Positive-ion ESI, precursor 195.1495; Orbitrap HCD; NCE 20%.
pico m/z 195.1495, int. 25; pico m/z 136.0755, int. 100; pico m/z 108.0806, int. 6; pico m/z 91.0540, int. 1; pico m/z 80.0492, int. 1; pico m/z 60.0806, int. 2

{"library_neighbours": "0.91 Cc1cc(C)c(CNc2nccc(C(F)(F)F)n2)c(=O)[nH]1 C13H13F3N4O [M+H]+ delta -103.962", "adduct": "[M]+", "formula": "C11H19N2O+", "fragments": "136.0755 C8H10NO+; 108.0806 C7H10N+", "name": "Oxotremorine M", "smiles": "C[N+](C)(C)CC#CCN1CCCC1=O"}
